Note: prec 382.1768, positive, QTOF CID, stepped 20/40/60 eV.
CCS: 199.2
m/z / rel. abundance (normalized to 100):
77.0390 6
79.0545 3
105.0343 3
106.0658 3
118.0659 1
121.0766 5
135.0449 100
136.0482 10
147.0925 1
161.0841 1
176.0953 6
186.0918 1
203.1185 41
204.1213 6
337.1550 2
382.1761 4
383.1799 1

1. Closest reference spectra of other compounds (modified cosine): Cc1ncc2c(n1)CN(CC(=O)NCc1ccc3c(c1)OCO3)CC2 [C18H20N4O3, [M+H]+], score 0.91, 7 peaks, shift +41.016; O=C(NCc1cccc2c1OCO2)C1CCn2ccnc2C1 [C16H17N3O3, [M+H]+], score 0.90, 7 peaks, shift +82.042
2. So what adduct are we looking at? [M+H]+
3. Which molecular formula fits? C21H23N3O4
4. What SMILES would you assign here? CC(Nc1ccc(N2CCCC2=O)cc1)C(=O)NCc1ccc2c(c1)OCO2
